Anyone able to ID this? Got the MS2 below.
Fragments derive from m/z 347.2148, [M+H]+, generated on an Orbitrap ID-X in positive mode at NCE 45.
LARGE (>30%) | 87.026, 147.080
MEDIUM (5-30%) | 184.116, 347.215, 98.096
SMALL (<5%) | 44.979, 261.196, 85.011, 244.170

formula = C20H30N2OS
groups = amide; tertiary amine; thioether; benzene ring; piperidine
smiles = CCCc1ccc(C(=O)NCC2CCN(C3CCSC3)CC2)cc1
